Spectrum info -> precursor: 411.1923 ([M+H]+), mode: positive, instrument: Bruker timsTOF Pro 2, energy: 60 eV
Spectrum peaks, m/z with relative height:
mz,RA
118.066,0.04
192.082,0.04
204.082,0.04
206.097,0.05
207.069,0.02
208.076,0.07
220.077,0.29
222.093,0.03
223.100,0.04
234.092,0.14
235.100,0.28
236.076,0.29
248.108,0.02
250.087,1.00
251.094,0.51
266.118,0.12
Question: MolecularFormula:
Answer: C23H26N2O5
Question: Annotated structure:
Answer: COc1ccc(-c2[nH]c3ccccc3c2CCC(=O)NC2COCC2O)c(OC)c1
